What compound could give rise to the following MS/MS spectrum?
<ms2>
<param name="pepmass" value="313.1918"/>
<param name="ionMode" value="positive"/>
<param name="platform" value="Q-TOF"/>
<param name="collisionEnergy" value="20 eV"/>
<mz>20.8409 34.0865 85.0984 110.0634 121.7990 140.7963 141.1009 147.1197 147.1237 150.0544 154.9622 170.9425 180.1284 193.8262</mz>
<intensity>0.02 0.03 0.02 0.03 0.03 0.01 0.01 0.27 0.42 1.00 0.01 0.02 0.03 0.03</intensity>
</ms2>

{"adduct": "[M+H]+", "neutral_mass": "312.1838", "precursor_ion": "C19H25N2O2+", "fragments": "180.1284 C10H16N2O+, 147.1197 C11H15+", "formula": "C19H24N2O2", "rdbe": "9", "groups": "amide; benzene ring; pyridine", "smiles": "CCc1ccc(C(C)(C)NC(=O)Cn2ccc(C)cc2=O)cc1"}
